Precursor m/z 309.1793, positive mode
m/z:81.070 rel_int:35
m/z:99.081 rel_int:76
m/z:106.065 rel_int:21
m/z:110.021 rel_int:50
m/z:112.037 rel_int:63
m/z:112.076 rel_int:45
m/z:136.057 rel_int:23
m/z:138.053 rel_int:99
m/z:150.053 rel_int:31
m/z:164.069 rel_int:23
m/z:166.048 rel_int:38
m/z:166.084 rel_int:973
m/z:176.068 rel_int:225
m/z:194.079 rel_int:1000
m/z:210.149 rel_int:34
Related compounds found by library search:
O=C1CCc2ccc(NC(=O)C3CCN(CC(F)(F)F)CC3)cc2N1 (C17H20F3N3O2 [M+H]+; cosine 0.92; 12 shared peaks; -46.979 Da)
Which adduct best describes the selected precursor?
[M+H]+
Mass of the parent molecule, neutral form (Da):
308.1712
Which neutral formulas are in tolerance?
C15H27F2O2P (+1.1 ppm), C14H23F3N2O2 (+2.8 ppm), C12H20N8O2 (+3.6 ppm), C9H21F5N6 (-9.0 ppm); 20 CHNOPSFCl formulas within 10 ppm
Proposed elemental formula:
C14H23F3N2O2
SMILES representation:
CC1(CNC(=O)C2CCN(CC(F)(F)F)CC2)CCCO1
Which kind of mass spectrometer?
Bruker timsTOF Pro 2
Collision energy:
40 eV
Collision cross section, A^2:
170.1
